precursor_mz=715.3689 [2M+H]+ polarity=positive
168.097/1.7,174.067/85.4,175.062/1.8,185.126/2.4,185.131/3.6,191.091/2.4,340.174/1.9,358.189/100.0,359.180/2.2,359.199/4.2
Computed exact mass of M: 357.1801
What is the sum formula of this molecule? C18H23N5O3
Elemental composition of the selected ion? C36H47N10O6+
Annotate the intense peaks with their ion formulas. 358.189 C18H24N5O3+, 174.067 C9H8N3O+
Compound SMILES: Cc1cc2ncc(C(=O)NC3CCC(=O)NC3C3CCCO3)c(C)n2n1
Instrument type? Bruker timsTOF Pro 2
Collision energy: 40 eV
CCS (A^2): 261.1
